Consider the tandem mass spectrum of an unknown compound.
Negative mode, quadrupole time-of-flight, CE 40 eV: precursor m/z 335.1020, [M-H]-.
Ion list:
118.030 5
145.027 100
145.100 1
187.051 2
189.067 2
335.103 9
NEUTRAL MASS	336.1086
PRECURSOR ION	C17H14F3N2O2-
FORMULA	C17H15F3N2O2
RDBE	10
SMILES	CN(C)C(=O)c1ccc(NC(=O)c2ccc(C(F)(F)F)cc2)cc1
NAME	N,N-dimethyl-4-[4-(trifluoromethyl)benzamido]benzamide
